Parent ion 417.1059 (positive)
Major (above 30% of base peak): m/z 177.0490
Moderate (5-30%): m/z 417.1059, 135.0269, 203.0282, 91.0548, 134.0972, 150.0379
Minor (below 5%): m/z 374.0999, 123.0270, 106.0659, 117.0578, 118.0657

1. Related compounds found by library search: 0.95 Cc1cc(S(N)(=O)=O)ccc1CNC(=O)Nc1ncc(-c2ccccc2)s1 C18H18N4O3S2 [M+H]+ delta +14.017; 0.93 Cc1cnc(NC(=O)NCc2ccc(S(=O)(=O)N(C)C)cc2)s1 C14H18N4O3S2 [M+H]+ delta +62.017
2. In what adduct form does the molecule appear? [M+H]+
3. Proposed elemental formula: C19H20N4O3S2
4. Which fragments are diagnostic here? 91.0548 = benzyl/tropylium
5. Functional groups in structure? sulfonamide, urea, benzene ring, thiazole
6. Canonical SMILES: c1(S(=O)(=O)N(C)C)ccc(CNC(=O)Nc2ncc(-c3ccccc3)s2)cc1
7. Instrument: Bruker timsTOF Pro 2
8. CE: 20/40/60 eV combined
9. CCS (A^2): 199.0
